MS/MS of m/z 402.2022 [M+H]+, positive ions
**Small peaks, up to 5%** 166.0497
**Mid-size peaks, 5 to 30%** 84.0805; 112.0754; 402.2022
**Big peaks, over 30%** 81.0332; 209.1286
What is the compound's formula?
C21H27N3O5
Which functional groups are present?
ester, amide, piperidine, furan
Name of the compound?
ETHYL 5-(3-{[(FURAN-2-YL)METHYL]CARBAMOYL}PIPERIDINE-1-CARBONYL)-2,4-DIMETHYL-1H-PYRROLE-3-CARBOXYLATE
Please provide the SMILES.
CCOC(=O)c1c(C)[nH]c(C(=O)N2CCCC(C(=O)NCc3ccco3)C2)c1C
Instrument:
Orbitrap ID-X
Collision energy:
merged NCE 15/20/30/60
